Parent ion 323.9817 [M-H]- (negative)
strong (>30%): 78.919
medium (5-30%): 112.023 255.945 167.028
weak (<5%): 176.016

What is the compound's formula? C12H12BrN3OS. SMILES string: Cc1nc(C)c(CNC(=O)c2cncc(Br)c2)s1. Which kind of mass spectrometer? Bruker timsTOF Pro 2. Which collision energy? 40 eV. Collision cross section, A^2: 168.8.
